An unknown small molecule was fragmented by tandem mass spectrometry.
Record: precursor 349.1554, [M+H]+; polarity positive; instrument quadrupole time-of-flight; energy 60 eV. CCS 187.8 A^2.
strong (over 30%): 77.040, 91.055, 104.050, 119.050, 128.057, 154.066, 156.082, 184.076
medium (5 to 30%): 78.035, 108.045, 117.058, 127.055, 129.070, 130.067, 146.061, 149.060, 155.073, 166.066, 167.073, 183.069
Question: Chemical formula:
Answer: C21H20N2O3
Question: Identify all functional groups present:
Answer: amide; methoxy; benzene ring; pyridine
Question: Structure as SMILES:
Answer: COCc1ccccc1C(=O)NCc1ccc(Oc2ccccc2)nc1
